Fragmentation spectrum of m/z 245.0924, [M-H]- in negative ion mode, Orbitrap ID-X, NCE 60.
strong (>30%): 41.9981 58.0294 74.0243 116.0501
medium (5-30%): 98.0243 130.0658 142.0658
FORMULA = C13H14N2O3
CLASS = Amino acids, peptides, and analogues
SMILES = c1ccc2[nH]cc(CC(NC(C)=O)C(=O)O)c2c1
NAME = N-Acetyl-L-tryptophan
